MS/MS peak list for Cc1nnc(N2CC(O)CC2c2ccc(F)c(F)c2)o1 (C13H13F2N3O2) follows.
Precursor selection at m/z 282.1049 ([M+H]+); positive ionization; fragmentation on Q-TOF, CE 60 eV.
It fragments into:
```text
83.024 [100] <C3H3N2O+>
115.055 [28]
125.039 [37]
127.036 [28] <C7H5F2+>
133.045 [43] <C9H6F+>
145.045 [44] <C10H6F+>
151.035 [20] <C9H5F2+>
164.044 [92]
```
Ion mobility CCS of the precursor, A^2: 159.1
